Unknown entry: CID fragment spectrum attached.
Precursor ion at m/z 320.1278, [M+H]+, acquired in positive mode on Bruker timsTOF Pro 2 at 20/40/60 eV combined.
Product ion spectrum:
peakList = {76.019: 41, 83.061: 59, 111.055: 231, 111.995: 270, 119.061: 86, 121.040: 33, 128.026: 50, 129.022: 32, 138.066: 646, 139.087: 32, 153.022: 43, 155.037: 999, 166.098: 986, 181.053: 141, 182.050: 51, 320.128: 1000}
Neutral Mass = 319.1200
Formula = C15H18ClN5O
Smiles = CCn1ccnc(N2CCN(c3ccc(Cl)cn3)CC2)c1=O
